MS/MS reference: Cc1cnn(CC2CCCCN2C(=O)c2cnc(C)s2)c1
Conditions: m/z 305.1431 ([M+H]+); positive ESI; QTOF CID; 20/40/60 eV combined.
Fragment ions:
#1 223.091 (100)
#2 98.006 (36)
#3 126.001 (32)
#4 225.088 (6)
#5 112.022 (3)
#6 305.143 (2)
